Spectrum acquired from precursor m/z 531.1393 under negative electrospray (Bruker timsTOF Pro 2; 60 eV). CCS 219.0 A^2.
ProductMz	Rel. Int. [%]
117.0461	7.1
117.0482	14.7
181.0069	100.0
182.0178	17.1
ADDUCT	[2M-H]-
NEUTRAL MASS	266.0725
FORMULA	C12H14N2O3S
FRAGMENTS	181.0069 C7H5N2O2S-
SMILES	CC1(O)CC(NS(=O)(=O)c2cccc(C#N)c2)C1
NAME	3-cyano-N-[(1r,3s)-3-hydroxy-3-methylcyclobutyl]benzene-1-sulfonamide
